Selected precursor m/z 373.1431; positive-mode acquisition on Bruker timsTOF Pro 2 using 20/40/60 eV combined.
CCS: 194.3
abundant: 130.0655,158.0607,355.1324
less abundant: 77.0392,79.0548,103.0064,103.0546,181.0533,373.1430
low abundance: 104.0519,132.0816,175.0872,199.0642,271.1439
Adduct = [M+H]+
Formula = C19H21ClN4O2
Smiles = O=C(NC1CC(Cn2cc(Cl)cn2)CC1O)c1c(C)cc(C#N)cc1C
